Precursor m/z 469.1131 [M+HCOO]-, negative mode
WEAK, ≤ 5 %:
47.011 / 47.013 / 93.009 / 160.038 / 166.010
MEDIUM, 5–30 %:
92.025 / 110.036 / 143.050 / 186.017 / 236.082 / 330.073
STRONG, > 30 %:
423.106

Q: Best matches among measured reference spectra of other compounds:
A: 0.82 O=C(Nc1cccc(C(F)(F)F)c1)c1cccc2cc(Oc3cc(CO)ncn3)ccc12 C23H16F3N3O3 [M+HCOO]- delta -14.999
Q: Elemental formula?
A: C22H15F3N4O2
Q: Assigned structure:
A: c1(N)nccc(Oc2ccc3c(C(=O)Nc4cccc(C(F)(F)F)c4)cccc3c2)n1
Q: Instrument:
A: Orbitrap ID-X, MSn scans merged into one pseudo-MS2
Q: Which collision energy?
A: merged NCE 15/20/40/60
